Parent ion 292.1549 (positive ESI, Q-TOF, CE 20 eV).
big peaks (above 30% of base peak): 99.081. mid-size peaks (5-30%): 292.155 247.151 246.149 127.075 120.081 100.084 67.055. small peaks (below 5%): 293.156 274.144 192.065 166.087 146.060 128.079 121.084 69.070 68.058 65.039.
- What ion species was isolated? [M+H]+
- Formulas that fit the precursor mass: C9H21N7O2S (-0.4 ppm), C16H21NO4 (+1.9 ppm), C13H22FNO5 (-2.0 ppm), C14H26FNS2 (-5.0 ppm), C14H18FN5O (-6.6 ppm); 17 CHNOPSFCl formulas within 10 ppm
- Which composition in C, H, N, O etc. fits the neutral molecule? C16H21NO4
- Major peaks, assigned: 246.149 C15H20NO2+; 127.075 C7H11O2+; 120.081 C8H10N+; 99.081 C6H11O+; 67.055 C5H7+
- Indicative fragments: 120.081 = phenylalanine immonium
- Note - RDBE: 7
- Structural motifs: carboxylic acid; amide; methoxy; benzene ring
- Write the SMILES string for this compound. COCC1(C(=O)NC(Cc2ccccc2)C(=O)O)CCC1
